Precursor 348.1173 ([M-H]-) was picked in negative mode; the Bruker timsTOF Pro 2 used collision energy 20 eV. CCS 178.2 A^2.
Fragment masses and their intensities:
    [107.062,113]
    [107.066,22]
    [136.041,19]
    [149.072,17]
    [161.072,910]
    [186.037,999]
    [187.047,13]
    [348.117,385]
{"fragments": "186.037 C8H6F2NO2-, 161.072 C9H9N2O-, 107.062 C6H7N2-", "formula": "C17H17F2N3O3", "rdbe": "10", "smiles": "Cc1cccc(NC(=O)CCNC(=O)c2cccc(OC(F)F)c2)n1"}
